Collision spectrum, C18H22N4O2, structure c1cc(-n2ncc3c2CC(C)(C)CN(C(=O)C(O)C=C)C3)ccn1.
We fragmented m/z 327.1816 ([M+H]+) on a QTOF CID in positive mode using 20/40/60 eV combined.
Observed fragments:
> 30 %: 327.1819 [C18H23N4O2+], 271.1558 [C15H19N4O+]
5–30 %: 131.0609, 243.1609 [C14H19N4+], 158.0719 [C9H8N3+], 173.0945, 172.0876 [C10H10N3+], 241.1450 [C14H17N4+], 79.0418 [C5H5N+]
≤ 5 %: 186.1000, 199.1002 [C11H11N4+], 145.0769 [C9H9N2+]
CCS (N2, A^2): 184.2
